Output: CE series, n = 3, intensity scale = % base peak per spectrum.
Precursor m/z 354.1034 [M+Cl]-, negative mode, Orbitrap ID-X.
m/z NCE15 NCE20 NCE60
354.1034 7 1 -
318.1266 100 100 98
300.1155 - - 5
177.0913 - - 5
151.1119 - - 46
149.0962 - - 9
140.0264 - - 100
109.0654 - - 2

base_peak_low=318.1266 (C18H21ClNO2-); base_peak_high=140.0264 (C7H7ClN-)
- What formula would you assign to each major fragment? 318.1266 C18H21ClNO2-; 151.1119 C10H15O-; 140.0264 C7H7ClN-
- What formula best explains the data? C18H22ClNO2
- Compound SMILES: c1cc(Cl)c(C)c(NC(=O)C23CCC(C)(C(=O)C2)C3(C)C)c1
